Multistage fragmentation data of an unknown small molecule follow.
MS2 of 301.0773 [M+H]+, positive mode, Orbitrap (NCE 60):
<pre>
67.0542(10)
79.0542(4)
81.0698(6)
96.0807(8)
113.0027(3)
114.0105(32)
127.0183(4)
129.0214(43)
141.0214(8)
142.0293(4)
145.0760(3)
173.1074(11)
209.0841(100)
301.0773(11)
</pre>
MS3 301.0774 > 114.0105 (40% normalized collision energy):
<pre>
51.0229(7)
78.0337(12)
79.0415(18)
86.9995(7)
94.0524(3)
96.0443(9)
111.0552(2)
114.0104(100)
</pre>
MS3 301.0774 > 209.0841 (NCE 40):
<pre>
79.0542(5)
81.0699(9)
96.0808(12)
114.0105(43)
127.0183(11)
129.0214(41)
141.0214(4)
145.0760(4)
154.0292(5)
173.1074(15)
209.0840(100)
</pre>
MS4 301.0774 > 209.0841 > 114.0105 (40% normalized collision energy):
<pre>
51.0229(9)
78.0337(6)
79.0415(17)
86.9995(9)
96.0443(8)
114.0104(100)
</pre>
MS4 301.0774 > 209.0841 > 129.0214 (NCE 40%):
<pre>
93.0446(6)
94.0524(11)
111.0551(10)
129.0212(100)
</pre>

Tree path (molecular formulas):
C13H18ClN2O2S+ -(C8H13NO2S)-> C5H5ClN+
C13H18ClN2O2S+ -(C2H4O2S)-> C11H14ClN2+ -(C6H9N)-> C5H5ClN+
C13H18ClN2O2S+ -(C2H4O2S)-> C11H14ClN2+ -(C6H8)-> C5H6ClN2+
formula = C13H17ClN2O2S
smiles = O=S1(=O)CCC2(CCCN(c3ccncc3Cl)C2)C1
